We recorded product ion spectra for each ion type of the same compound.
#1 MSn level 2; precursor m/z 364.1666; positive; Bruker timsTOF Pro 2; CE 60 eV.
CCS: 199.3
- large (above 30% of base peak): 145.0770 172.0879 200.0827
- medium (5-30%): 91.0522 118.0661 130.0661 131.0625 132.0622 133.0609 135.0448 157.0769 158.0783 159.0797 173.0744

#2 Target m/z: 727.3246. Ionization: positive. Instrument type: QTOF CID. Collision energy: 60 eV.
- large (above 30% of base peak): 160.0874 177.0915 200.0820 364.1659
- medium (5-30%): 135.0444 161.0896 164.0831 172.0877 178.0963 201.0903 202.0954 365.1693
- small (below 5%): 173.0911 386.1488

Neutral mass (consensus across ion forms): 363.1593 from 364.1666 as [M+H]+, 363.1587 from 727.3246 as [2M+H]+
{"formula": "C21H21N3O3", "fragments": "from the [M+H]+ precursor, 200.0827 C11H10N3O+; 172.0879 C10H10N3+; 159.0797 C11H11O+; 145.0770 C9H9N2+; 135.0448 C8H7O2+", "smiles": "CC1(C)Cc2cccc(OCC(=O)Nc3ccc(-n4cccn4)cc3)c2O1"}
